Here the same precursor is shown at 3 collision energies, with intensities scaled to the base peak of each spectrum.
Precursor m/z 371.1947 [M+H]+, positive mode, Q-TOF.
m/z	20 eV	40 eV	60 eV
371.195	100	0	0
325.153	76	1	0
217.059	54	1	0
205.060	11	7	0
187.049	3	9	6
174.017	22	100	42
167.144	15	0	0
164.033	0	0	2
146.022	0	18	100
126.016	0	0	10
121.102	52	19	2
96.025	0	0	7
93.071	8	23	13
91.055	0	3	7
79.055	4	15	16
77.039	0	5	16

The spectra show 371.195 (C19H26F3N2O2+) as the strongest signal at low energy, with 146.022 (C6H3F3N+) taking its place at high energy.
1. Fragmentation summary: 325.153 C17H20F3N2O+; 217.059 C9H8F3N2O+; 205.060 C8H8F3N2O+; 174.017 C7H3F3NO+; 167.144 C11H19O+; 146.022 C6H3F3N+
2. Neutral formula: C19H25F3N2O2
3. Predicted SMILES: CCOC1CC(N(C)C(=O)c2ccc(C(F)(F)F)nc2)C12CCCCC2
